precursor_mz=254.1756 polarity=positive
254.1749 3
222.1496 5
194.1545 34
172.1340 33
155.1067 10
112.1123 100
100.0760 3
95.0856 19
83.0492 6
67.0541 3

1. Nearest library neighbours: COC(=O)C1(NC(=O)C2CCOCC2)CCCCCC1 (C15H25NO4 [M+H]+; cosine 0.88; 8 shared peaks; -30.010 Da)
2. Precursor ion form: [M+H]+
3. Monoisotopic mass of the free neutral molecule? 253.1678
4. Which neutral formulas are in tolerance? C7H23N7OS (-0.6 ppm), C14H23NO3 (+2.1 ppm), C11H24FNO4 (-2.4 ppm), C12H25F2NS (+2.9 ppm), C8H24N5O2P (+6.2 ppm); 8 CHNOPSFCl formulas within 10 ppm
5. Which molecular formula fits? C14H23NO3
6. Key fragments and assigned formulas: 222.1496 C13H20NO2+, 194.1545 C12H20NO+, 172.1340 C9H18NO2+, 155.1067 C9H15O2+, 112.1123 C7H14N+, 95.0856 C7H11+, 83.0492 C5H7O+, 67.0541 C5H7+
7. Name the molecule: methyl 1-cyclobutaneamidocycloheptane-1-carboxylate
8. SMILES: C1CCCC(NC(=O)C2CCC2)(C(=O)OC)CC1
9. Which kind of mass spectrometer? Bruker timsTOF Pro 2
10. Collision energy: stepped 20/40/60 eV
11. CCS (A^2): 157.2
